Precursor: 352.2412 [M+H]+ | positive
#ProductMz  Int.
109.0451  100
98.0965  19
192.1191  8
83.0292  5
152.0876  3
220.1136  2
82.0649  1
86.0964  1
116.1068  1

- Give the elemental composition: C19H30FN3O2
- Calculated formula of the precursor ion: C19H31FN3O2+
- Fragment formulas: 192.1191 C12H15FN+, 109.0451 C7H6F+, 98.0965 C6H12N+
- Top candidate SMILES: CN(C)CC(C)(O)CNC(=O)C1CCCN(Cc2cccc(F)c2)C1
- Instrument: Bruker timsTOF Pro 2
- Energy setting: 60 eV
- Collision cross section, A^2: 179.7
